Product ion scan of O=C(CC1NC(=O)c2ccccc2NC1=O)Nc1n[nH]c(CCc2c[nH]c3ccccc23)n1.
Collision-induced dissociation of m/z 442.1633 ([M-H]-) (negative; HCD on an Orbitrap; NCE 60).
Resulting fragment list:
<mz>252.0875 226.1077 177.0402 173.0342 171.0549 149.0463 145.0393 144.0443 123.0302 117.0448 107.0353 97.0511 95.0350 41.9979</mz>
<y>3.5 10.4 15.3 4.2 33.8 3.0 5.8 5.1 27.5 22.1 12.3 100.0 4.4 4.1</y>
<annotation>"" "" "" "C7H3N5O-" "" "C6H5N4O-" "C6H3N5-" "C7H4N4-" "" "" "" "" "" "CNO-"</annotation>
